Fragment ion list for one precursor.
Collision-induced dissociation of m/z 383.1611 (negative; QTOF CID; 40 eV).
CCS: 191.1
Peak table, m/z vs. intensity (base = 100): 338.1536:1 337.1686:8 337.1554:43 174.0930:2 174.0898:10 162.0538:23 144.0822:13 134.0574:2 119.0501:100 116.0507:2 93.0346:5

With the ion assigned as [M+HCOO]-, the free molecule has mass 383.1611 - 44.9982 = 338.1629.
Of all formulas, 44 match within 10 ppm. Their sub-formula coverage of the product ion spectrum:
C20H22N2O3 -0.4 ppm, 99%
C15H23ClN6O +2.1 ppm, 100%
C13H22N8OS -2.5 ppm, 100%
C14H23N6O2P +2.6 ppm, 100%
The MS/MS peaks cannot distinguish C20H22N2O3 from C15H23ClN6O. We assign C20H22N2O3 (-0.4 ppm error, RDBE 11).
Interpretation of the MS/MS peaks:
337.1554 C20H21N2O3-, loss of formic acid from the adduct (CH2O2)
144.0822 C10H10N-, loss of C11H13NO5
119.0501 C8H7O-, loss of C13H16N2O4
93.0346 C6H5O-, loss of C15H18N2O4
Fragment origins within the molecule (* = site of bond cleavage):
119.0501 *C(C)c1cccc(O)c1
93.0346 *c1cccc(O)c1
Correct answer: CC(NC(=O)N1CCC2(C1)OCc1ccccc12)c1cccc(O)c1 with formula C20H22N2O3
